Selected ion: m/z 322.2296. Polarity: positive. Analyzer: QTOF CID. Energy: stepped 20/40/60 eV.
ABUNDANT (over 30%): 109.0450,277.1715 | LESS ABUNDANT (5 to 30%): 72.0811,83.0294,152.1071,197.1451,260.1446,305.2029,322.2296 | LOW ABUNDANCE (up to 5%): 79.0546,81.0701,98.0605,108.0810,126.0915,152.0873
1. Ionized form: [M+H]+
2. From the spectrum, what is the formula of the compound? C18H28FN3O
3. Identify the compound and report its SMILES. CN(C)CCN(Cc1ccc(F)cc1)C(=O)C1CCCC(N)C1
